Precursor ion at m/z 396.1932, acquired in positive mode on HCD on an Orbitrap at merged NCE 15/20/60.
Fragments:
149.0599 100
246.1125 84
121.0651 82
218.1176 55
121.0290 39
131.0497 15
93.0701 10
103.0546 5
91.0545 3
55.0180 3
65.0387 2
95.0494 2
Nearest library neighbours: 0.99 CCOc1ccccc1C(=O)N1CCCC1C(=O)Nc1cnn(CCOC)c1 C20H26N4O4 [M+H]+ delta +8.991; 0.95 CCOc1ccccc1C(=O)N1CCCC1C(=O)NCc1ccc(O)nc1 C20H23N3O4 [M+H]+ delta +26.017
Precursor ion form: [M+H]+
Best-fit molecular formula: C22H25N3O4
Precursor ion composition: C22H26N3O4+
Proposed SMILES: CCOc1ccccc1C(=O)N1CCCC1C(=O)Nc1cccc(C(=O)NC)c1
